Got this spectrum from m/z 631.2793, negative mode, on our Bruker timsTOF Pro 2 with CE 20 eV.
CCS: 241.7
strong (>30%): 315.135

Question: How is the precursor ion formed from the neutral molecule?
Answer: [2M-H]-
Question: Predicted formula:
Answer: C17H20N2O4
